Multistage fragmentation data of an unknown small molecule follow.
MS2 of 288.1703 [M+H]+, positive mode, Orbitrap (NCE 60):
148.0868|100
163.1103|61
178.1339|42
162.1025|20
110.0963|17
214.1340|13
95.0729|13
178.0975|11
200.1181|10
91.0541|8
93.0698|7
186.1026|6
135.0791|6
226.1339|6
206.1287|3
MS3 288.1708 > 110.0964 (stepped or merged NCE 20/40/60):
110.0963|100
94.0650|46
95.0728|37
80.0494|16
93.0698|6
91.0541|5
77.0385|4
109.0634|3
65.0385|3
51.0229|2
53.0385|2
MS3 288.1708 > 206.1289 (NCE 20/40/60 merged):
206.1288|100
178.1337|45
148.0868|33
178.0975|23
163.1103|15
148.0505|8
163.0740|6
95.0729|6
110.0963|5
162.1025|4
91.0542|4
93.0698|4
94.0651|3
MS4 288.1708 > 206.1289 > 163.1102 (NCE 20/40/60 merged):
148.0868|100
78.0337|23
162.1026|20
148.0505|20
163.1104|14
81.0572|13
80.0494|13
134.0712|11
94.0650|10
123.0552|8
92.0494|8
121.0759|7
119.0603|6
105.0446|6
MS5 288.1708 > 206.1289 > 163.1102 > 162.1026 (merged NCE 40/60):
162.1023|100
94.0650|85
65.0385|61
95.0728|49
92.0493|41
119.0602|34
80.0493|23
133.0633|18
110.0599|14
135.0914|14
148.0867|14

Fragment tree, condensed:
C16H22N3O2+ -(C9H10N2O2)-> C7H12N+
C16H22N3O2+ -(C5H6O)-> C11H16N3O+ -(C2H3O)-> C9H13N3+ -(H)-> C9H12N3+
Best-fit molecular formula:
C16H21N3O2
Connectivity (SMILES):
CC(C)(C)c1ccnc(N2CCOC(c3ccco3)C2)n1
What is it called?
4-(4-tert-butylpyrimidin-2-yl)-2-(furan-2-yl)morpholine
